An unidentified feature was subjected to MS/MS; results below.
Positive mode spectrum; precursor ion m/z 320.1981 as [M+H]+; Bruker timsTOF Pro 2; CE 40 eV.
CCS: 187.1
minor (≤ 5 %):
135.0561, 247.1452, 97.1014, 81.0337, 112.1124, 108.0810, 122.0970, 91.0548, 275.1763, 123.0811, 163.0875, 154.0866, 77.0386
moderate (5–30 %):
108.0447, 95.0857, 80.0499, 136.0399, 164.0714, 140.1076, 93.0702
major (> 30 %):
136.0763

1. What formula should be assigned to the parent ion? C17H26N3O3+
2. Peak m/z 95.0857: C7H11+
3. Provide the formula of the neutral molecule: C17H25N3O3
4. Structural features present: amide; pyridine
5. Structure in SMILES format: N(CC1CCC(C(N)=O)CC1)C(=O)Cc1cccc(OCC)n1
